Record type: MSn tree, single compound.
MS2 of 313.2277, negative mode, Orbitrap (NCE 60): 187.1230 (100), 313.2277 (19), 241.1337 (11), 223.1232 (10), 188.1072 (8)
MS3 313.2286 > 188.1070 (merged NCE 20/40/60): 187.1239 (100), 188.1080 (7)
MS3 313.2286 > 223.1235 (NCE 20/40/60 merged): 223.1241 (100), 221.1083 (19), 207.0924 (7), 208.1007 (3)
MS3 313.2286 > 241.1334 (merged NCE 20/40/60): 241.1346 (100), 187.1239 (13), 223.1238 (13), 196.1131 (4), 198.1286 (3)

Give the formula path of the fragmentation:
C20H29N2O- -(C5H14O)-> C15H15N2-
C20H29N2O- -(C5H12)-> C15H17N2O-
Precursor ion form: [M-H]-
What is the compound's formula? C20H30N2O
Structure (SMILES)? CCCC(CCC)C(=O)Nc1c2c(nc3c1CCC3)CCCC2
Record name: N-{1H,2H,3H,5H,6H,7H,8H-CYCLOPENTA[B]QUINOLIN-9-YL}-2-PROPYLPENTANAMIDE
